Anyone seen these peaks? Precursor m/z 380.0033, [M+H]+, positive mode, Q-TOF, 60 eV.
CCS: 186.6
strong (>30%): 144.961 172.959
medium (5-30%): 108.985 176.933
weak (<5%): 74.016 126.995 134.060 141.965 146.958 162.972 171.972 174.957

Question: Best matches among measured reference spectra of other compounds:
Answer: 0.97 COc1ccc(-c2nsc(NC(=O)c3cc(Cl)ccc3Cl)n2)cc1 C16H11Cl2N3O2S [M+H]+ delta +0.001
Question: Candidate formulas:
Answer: C11H14Cl2F3N3S2 (+0.5 ppm), C16H11Cl2N3O2S (+3.0 ppm), C13H4F6N3O2P (+3.9 ppm), C11H8ClF6N3OS (-5.4 ppm); 161 CHNOPSFCl formulas within 10 ppm
Question: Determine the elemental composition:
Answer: C16H11Cl2N3O2S
Question: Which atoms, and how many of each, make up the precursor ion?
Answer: C16H12Cl2N3O2S+
Question: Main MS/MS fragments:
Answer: 144.961 C6H3Cl2+
Question: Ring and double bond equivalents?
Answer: 12
Question: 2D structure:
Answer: N(C(=O)c1cc(Cl)ccc1Cl)c1nc(-c2cccc(OC)c2)ns1
